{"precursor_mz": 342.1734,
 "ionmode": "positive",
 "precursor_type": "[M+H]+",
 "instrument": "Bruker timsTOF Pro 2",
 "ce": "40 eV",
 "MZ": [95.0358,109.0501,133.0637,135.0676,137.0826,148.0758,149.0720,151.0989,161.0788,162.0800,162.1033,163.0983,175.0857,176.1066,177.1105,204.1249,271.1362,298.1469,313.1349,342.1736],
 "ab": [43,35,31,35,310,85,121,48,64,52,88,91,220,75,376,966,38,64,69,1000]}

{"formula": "C18H20FN5O", "smiles": "CCCc1cc(N2CCOC(c3cccc(F)c3)C2)n2ncnc2n1"}
